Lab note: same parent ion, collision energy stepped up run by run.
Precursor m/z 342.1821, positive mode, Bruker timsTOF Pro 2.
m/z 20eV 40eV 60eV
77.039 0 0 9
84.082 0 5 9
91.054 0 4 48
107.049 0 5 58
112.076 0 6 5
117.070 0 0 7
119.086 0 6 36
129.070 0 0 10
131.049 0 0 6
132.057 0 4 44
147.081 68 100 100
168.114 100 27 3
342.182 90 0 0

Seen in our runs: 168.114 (C8H14N3O+) tops the low-energy scan, 147.081 (C10H11O+) tops the high-energy scan.
ADDUCT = [M+H]+
FRAGMENTS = 168.114 C8H14N3O+; 147.081 C10H11O+; 132.057 C7H6N3+; 119.086 C9H11+; 107.049 C7H7O+; 91.054 C7H7+
FORMULA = C19H23N3O3
SMILES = C1CN(C(=O)C2CCCc3c(O)cccc32)CCC1c1nc(C)no1
